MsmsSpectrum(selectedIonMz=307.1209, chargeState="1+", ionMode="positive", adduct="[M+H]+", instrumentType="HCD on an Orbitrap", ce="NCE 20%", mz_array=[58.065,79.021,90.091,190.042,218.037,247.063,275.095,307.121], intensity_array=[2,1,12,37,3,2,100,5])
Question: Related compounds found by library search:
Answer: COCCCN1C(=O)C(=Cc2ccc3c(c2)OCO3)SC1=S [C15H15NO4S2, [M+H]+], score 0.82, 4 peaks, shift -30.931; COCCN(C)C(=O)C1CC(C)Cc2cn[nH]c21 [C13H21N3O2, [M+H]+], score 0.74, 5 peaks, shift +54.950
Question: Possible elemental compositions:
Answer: C16H19ClN2O2 (+0.4 ppm), C13H23Cl2F3 (+2.4 ppm), C13H20ClFN2O3 (-3.3 ppm), C10H14N10S (+4.1 ppm), C11H19ClF4N2O (+4.6 ppm); 21 CHNOPSFCl formulas within 5 ppm
Question: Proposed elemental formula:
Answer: C16H19ClN2O2
Question: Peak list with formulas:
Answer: 275.095 C15H16ClN2O+, 218.037 C12H9ClNO+, 190.042 C11H9ClN+, 90.091 C4H12NO+
Question: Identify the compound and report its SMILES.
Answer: COCCCNC(=O)Cc1cccn1-c1cccc(Cl)c1
